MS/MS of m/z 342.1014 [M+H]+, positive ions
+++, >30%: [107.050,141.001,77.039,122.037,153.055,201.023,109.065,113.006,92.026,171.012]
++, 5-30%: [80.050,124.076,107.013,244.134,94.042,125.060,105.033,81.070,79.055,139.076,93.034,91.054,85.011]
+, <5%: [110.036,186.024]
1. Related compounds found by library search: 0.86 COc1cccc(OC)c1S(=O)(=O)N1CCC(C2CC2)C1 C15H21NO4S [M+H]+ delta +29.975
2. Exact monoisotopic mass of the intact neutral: 341.0933
3. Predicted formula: C15H19NO6S
4. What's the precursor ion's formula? C15H20NO6S+
5. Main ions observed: 141.001 C6H5O2S+; 107.050 C7H7O+; 77.039 C6H5+
6. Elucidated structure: O=C(O)C1CC2CCC1N2S(=O)(=O)c1c(OC)cccc1OC
7. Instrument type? Bruker timsTOF Pro 2
8. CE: 40 eV
9. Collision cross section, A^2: 167.5
